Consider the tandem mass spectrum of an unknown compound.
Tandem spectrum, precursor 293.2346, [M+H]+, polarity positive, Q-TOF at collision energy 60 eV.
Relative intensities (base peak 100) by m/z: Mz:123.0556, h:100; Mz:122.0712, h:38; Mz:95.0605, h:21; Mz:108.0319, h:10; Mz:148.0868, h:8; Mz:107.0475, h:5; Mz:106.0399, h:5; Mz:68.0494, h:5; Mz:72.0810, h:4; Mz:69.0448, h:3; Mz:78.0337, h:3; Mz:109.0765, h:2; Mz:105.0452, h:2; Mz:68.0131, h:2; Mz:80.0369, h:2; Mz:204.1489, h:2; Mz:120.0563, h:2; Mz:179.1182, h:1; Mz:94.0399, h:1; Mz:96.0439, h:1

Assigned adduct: [M+H]+. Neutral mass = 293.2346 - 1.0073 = 292.2273 Da.
Formula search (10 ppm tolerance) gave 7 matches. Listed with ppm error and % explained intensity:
C14H33N2O2P -2.2 ppm, 6%
C15H33ClN2O -2.8 ppm, 3%
C16H28N4O +3.5 ppm, 100%
C9H25FN10 +8.7 ppm, 10%
Top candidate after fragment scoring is C16H28N4O at +3.5 ppm with RDBE 5.
Fragment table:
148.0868 C8H10N3+, loss of C8H19NO
123.0556 C6H7N2O+, loss of C10H22N2
122.0712 C6H8N3+, loss of C10H21NO
106.0399 C5H4N3+, loss of C11H25NO
95.0605 C5H7N2+, loss of C11H22N2O
72.0810 C4H10N+, loss of C12H19N3O
69.0448 C3H5N2+, loss of C13H24N2O
68.0494 C4H6N+, loss of C12H23N3O
The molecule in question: 5-ethyl-1-(2-methylpropyl)-N-[1-(propan-2-yl)azetidin-3-yl]-1H-pyrazole-4-carboxamide (C16H28N4O), SMILES CCc1c(C(=O)NC2CN(C(C)C)C2)cnn1CC(C)C.
